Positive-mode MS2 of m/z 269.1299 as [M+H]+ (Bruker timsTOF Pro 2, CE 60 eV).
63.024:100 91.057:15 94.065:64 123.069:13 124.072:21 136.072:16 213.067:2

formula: C13H17FN2O3
fragments: 94.065 C6H8N+; 91.057 C4H8FO+
name: [(2S,4S)-4-fluoro-1-(2-methoxy-6-methylpyridine-4-carbonyl)pyrrolidin-2-yl]methanol
smiles: COc1cc(C(=O)N2CC(F)CC2CO)cc(C)n1
